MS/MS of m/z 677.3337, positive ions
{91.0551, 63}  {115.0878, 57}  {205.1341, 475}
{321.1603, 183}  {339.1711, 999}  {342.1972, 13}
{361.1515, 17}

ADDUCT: [2M+H]+
FORMULA: C20H22N2O3
PRECURSOR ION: C40H45N4O6+
SMILES: c1cccc(CN2CC(CNC(=O)Cc3ccccc3O)CC2=O)c1
INSTRUMENT: Bruker timsTOF Pro 2
COLLISION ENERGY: 40 eV
CCS: 258.0
